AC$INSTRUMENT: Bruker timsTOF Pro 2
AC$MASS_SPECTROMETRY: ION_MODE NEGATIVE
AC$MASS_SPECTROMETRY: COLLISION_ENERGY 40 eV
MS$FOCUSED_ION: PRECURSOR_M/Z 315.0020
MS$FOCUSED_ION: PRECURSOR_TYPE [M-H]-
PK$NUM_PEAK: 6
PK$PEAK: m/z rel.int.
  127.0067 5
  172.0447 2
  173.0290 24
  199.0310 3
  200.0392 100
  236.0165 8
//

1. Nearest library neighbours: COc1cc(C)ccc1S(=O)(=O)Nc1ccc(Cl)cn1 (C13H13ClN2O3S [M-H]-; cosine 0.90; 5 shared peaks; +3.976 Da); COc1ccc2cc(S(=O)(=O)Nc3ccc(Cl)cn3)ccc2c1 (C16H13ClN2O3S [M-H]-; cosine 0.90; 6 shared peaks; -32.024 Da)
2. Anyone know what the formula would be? C12H10ClFN2O3S
3. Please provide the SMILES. COc1cc(S(=O)(=O)Nc2ccc(Cl)cn2)ccc1F
4. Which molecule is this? N-(5-chloropyridin-2-yl)-4-fluoro-3-methoxybenzene-1-sulfonamide
